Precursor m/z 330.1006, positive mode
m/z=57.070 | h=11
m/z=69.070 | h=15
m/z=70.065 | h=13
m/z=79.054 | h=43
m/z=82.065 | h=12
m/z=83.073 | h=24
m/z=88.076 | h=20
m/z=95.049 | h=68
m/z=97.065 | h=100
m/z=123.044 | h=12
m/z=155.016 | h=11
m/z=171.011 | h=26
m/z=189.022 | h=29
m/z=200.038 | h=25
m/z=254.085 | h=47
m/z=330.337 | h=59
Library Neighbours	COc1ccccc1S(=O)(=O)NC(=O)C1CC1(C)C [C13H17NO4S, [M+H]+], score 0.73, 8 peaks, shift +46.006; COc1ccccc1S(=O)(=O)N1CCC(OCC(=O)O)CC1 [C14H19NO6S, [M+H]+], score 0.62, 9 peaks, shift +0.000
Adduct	[M+H]+
Candidate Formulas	C14H19NO6S (0.0 ppm), C10H16ClN9S (-1.4 ppm), C14H20Cl2F3N (+2.5 ppm), C9H14F3N5O5 (-4.2 ppm), C15H21ClNO3P (-4.4 ppm); 29 CHNOPSFCl formulas within 5 ppm
Formula	C14H19NO6S
Precursor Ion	C14H20NO6S+
Groups	carboxylic acid, methoxy, sulfonamide, benzene ring
Smiles	c1ccc(OC)c(S(=O)(=O)NCC2(C(=O)O)CCOCC2)c1
Instrument	Orbitrap ID-X
Collision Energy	merged NCE 20/45/60
